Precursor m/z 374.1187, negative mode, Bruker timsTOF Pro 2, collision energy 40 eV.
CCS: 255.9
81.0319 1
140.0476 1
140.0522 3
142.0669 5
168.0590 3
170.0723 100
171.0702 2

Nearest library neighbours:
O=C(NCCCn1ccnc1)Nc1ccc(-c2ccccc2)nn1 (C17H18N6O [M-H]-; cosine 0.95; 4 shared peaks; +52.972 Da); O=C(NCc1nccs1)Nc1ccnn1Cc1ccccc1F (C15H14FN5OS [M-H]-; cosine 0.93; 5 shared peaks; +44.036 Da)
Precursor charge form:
[M+Cl]-
Formula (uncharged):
C18H18FN5O
MS2 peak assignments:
170.0723 C10H8N3-
Give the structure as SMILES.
O=C(NCCc1ccccn1)Nc1ccnn1Cc1ccccc1F
